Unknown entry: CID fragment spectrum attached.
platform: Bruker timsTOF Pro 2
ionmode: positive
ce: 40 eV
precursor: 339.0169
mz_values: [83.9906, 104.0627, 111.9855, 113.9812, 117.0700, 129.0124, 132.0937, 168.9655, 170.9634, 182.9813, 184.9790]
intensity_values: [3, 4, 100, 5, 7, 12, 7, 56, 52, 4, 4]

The [M+H]+ assignment implies a neutral mass of 339.0169 - 1.0073 = 338.0096 Da.
The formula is C14H15BrN2OS (+2.3 ppm, RDBE 8).
The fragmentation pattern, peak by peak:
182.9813 C8H8Br+, loss of C6H8N2OS
132.0937 C10H12+, loss of C4H4BrN2OS
129.0124 C4H5N2OS+, loss of C10H11Br
117.0700 C9H9+, loss of C5H7BrN2OS
111.9855 C4H2NOS+, loss of C10H14BrN
Which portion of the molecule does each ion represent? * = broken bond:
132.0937 *CC(C)(C)c1ccc(*)cc1
129.0124 *NC(=O)c1cscn1
117.0700 *c1ccc(C(*)(C)C)cc1
111.9855 *C(=O)c1cscn1
Final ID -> CC(C)(CNC(=O)c1cscn1)c1ccc(Br)cc1 | C14H15BrN2OS
